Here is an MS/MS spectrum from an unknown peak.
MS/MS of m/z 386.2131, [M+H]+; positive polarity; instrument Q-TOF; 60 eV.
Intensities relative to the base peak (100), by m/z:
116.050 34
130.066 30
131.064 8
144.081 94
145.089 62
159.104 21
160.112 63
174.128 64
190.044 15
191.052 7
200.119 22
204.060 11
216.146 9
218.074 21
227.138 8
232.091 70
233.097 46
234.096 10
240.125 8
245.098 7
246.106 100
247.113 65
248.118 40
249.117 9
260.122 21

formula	C19H27N7S
smiles	CCCCn1nnnc1CSc1nnc(-c2ccc(C(C)(C)C)cc2)n1C
